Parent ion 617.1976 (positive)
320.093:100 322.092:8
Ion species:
[2M+Na]+
Suggest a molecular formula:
C14H19NO4S
Total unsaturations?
6
Instrument:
Bruker timsTOF Pro 2
Collision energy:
40 eV
Collision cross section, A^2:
248.3
